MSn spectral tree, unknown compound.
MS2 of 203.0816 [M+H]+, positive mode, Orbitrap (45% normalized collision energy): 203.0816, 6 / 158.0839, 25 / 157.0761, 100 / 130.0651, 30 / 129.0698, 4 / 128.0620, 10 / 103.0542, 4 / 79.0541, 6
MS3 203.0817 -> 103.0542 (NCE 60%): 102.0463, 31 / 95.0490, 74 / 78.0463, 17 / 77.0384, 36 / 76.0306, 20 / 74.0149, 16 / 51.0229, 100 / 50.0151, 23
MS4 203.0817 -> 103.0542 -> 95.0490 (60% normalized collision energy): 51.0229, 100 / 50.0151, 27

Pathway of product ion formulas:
C11H11N2O2+ -(C3H4N2O2)-> C8H7+
Formula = C11H10N2O2
Smiles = c1(CC(=O)O)ccc(-n2cccn2)cc1
